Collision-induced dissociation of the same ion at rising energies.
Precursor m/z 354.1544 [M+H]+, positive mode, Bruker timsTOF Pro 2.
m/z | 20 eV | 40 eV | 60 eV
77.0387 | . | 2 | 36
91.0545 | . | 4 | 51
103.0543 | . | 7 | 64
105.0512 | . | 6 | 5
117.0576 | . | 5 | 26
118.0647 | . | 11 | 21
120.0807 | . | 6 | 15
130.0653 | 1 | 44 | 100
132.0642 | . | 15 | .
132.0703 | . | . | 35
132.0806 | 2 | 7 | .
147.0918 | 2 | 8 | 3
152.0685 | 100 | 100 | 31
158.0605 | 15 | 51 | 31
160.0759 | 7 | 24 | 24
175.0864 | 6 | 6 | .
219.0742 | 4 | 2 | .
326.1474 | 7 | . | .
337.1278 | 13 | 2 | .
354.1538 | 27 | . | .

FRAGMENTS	337.1278 C16H16F3N4O+, 152.0685 C6H9F3N+, 91.0545 C7H7+, 77.0387 C6H5+
FORMULA	C16H18F3N5O
SMILES	NC1CCC(C(F)(F)F)N(C(=O)c2cn(-c3cccc(C)c3)nn2)C1
